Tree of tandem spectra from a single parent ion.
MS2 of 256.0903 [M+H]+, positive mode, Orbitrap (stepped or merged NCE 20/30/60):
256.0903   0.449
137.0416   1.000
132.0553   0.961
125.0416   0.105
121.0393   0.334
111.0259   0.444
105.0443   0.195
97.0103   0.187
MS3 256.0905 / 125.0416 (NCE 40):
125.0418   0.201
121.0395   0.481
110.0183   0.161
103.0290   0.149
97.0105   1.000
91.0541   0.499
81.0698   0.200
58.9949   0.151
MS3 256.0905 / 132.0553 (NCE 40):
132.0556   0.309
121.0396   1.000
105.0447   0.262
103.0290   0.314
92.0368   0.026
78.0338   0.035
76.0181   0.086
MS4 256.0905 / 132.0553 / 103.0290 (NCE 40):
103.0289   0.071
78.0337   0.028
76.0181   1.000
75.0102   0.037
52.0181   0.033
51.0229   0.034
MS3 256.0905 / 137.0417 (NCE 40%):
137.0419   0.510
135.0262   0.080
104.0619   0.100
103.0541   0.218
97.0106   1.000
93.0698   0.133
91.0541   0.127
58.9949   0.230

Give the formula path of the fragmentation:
C14H14N3S+, minus C7H5N3 gives C7H9S+
C14H14N3S+, minus C7H8S gives C7H6N3+, minus CH3N gives C6H3N2+
C14H14N3S+, minus C6H5N3 gives C8H9S+
1. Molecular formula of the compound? C14H13N3S
2. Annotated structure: CC1c2ccsc2CCN1c1ccc(C#N)cn1
